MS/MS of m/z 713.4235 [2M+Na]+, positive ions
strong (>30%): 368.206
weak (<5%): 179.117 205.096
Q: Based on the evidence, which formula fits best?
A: C18H27N5O2
Q: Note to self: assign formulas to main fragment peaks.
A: 368.206 C18H27N5NaO2+; 205.096 C9H14N2NaO2+; 179.117 C10H15N2O+
Q: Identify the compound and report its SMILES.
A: CC(C)(C)n1cc(C#N)cc1NC(=O)NCCC(=O)N1CCCCC1
Q: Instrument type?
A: Bruker timsTOF Pro 2
Q: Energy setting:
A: 40 eV
Q: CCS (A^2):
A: 258.4
